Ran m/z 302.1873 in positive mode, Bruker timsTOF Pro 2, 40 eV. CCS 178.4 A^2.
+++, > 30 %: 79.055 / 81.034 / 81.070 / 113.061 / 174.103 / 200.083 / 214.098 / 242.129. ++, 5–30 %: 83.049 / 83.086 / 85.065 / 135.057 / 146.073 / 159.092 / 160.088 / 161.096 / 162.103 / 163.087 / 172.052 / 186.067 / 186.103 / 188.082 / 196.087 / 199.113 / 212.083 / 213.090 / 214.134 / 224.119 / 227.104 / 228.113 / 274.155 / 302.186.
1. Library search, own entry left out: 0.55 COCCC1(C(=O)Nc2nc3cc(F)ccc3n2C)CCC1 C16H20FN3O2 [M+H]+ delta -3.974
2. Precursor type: [M+H]+
3. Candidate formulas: C17H23N3O2 (+3.3 ppm), C11H25F2N3O4 (-4.3 ppm), C14H24F5N (-9.5 ppm); 16 CHNOPSFCl formulas within 10 ppm
4. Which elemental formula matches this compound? C17H23N3O2
5. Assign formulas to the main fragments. 242.129 C14H16N3O+, 214.098 C12H12N3O+, 200.083 C11H10N3O+, 174.103 C10H12N3+, 113.061 C6H9O2+, 81.070 C6H9+, 81.034 C5H5O+, 79.055 C6H7+
6. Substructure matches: amide, methoxy, benzene ring, pyrazole
7. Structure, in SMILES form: CCn1cc2ccc(NC(=O)C3(CCOC)CCC3)cc2n1
